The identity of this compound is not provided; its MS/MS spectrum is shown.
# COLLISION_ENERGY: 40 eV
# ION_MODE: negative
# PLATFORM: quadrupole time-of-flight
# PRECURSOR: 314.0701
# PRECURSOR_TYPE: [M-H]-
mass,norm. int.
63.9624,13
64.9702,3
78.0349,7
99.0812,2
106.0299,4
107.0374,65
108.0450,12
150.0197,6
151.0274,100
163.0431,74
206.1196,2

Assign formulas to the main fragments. 163.0431 C6H11O3S-, 151.0274 C7H5NO3-, 150.0197 C7H4NO3-, 108.0450 C6H6NO-, 107.0374 C6H5NO-, 106.0299 C6H4NO-, 78.0349 C5H4N-, 63.9624 O2S-. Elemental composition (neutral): C13H17NO6S. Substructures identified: carboxylic acid; phenol; aniline nitrogen; sulfonamide; benzene ring. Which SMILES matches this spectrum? O=C(O)c1cccc(NS(=O)(=O)CC2CCCCO2)c1O.
